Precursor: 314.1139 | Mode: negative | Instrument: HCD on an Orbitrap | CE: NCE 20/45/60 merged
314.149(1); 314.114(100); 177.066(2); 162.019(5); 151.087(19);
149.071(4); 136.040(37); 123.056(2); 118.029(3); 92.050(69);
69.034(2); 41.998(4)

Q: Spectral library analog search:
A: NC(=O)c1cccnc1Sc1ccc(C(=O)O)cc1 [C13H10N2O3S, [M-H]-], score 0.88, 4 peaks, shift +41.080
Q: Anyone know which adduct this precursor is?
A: [M-H]-
Q: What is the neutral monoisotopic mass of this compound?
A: 315.1219
Q: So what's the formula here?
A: C16H17N3O4
Q: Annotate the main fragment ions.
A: 151.087 C8H11N2O-; 136.040 C7H6NO2-; 92.050 C6H6N-
Q: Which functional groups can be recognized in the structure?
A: carboxylic acid; amide; benzene ring
Q: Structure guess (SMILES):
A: CCc1n[nH]c(=O)c(C(=O)Nc2ccc(C(=O)O)cc2)c1CC
